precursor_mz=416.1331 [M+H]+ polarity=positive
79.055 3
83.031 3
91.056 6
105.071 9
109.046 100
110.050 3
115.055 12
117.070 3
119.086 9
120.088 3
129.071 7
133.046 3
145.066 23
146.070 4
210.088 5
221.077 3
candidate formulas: C22H22FNO4S (+1.1 ppm), C19H27Cl2N3OS (+1.5 ppm), C15H27FNO7PS (+6.8 ppm), C14H23F2N3O7S (+8.1 ppm), C16H27F2NO5S2 (-9.8 ppm); 171 CHNOPSFCl formulas within 10 ppm
formula: C22H22FNO4S
smiles: Cc1ccc2c(CC(=O)N(Cc3ccc(F)cc3)C3CCS(=O)(=O)C3)coc2c1
instrument: Bruker timsTOF Pro 2
collision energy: 60 eV
ccs: 203.2
